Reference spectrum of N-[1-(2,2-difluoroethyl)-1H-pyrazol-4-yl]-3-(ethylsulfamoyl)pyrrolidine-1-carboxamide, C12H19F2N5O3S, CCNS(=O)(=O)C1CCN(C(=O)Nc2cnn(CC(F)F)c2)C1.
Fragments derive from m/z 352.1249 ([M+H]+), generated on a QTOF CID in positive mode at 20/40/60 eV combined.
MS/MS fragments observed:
205.065,100
352.125,65
141.103,48
179.086,32
307.068,25
98.097,18
174.048,12
70.066,10
243.106,10
134.028,6
146.054,6
92.031,4
86.061,3
113.071,3
96.045,2
Collision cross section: 180.1
